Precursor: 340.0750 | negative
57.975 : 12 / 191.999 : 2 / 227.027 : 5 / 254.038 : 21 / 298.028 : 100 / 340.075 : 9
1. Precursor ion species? [M-H]-
2. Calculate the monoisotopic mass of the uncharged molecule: 341.0834
3. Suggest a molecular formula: C17H15N3O3S
4. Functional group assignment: ester; amide; benzene ring; pyridine; thiazole
5. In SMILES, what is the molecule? CC(C)OC(=O)c1ccc2nc(NC(=O)c3cccnc3)sc2c1
6. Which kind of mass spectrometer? Orbitrap ID-X
7. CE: 45% (normalized)
